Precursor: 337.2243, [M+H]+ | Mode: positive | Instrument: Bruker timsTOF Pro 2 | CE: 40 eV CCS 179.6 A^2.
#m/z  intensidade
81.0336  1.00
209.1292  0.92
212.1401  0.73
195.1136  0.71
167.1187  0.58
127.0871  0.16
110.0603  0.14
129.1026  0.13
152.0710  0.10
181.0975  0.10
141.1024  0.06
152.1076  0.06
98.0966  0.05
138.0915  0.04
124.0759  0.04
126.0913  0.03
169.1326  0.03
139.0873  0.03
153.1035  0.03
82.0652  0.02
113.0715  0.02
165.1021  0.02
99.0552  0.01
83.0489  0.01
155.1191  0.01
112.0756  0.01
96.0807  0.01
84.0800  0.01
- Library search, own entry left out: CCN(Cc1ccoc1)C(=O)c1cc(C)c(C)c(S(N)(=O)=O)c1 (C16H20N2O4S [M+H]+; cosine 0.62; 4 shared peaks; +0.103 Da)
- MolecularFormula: C17H28N4O3
- Fragment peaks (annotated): 212.1401 C10H18N3O2+, 209.1292 C11H17N2O2+, 195.1136 C10H15N2O2+, 167.1187 C9H15N2O+, 129.1026 C6H13N2O+, 127.0871 C6H11N2O+, 110.0603 C6H8NO+, 81.0336 C5H5O+
- Double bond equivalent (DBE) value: 6
- What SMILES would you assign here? CCN(Cc1ccoc1)C(=O)NCCCN1CCCC(C(N)=O)C1
